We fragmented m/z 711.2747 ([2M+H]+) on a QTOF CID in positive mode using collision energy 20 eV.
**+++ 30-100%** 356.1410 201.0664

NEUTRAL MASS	355.1332
PRECURSOR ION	C38H37F2N6O6+
FRAGMENTS	356.1410 C19H19FN3O3+; 201.0664 C11H9N2O2+
FORMULA	C19H18FN3O3
RDBE	12
GROUPS	amide; nitrile; benzene ring; pyridine; aryl fluoride
SMILES	c1cc(OCCNC(=O)Cn2cc3c(c(C#N)c2=O)CCC3)ccc1F
